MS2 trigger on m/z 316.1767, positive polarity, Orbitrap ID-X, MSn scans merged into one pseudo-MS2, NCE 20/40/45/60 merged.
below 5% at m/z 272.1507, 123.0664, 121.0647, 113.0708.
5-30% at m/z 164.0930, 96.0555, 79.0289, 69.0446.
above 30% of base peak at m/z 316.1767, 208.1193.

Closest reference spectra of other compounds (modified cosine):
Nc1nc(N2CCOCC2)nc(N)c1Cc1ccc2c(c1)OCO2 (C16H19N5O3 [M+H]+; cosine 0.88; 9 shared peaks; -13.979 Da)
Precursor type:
[M+H]+
Neutral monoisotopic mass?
315.1695
What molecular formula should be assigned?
C16H21N5O2
Q: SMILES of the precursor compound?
COc1ccc(Cc2c(N)nc(N3CCOCC3)nc2N)cc1
